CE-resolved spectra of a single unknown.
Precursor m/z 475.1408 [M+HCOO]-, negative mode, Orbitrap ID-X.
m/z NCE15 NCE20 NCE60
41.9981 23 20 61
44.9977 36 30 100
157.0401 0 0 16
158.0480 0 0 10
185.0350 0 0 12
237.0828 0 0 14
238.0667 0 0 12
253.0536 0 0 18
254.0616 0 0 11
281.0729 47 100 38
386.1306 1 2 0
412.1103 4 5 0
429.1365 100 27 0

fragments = 429.1365 C24H18FN4O3-; 281.0729 C16H10FN2O2-; 237.0828 C15H10FN2-; 185.0350 C10H5N2O2-; 157.0401 C9H5N2O-; 41.9981 CNO-
formula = C24H19FN4O3
smiles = NC(=O)Nc1ccc(CNC(=O)c2ccccc2-c2ncc(-c3ccc(F)cc3)o2)cc1
